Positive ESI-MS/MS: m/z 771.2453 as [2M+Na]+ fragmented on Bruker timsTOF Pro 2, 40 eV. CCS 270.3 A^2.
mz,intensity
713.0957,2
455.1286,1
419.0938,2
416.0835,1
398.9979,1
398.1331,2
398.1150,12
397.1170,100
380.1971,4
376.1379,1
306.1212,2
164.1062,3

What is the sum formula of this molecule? C19H19FN2O5. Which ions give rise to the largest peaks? 397.1170 C19H19FN2NaO5+. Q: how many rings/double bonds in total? 11. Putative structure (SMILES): O=C(O)CC(NC(=O)C1CC(=O)N(Cc2ccco2)C1)c1ccc(F)cc1. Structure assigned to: 3-(4-fluorophenyl)-3-({1-[(furan-2-yl)methyl]-5-oxopyrrolidin-3-yl}formamido)propanoic acid.
